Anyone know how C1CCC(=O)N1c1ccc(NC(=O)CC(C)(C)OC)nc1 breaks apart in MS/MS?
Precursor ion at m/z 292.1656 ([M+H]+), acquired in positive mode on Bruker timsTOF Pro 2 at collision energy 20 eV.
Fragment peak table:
<peaks>
m=260.1402 i=100 (C14H18N3O2+)
m=204.0775 i=85 (C10H10N3O2+)
m=178.0985 i=37 (C9H12N3O+)
m=292.1663 i=37 (C15H22N3O3+)
m=242.1301 i=11 (C14H16N3O+)
m=220.1091 i=6 (C11H14N3O2+)
</peaks>
Ion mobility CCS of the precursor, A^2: 172.2
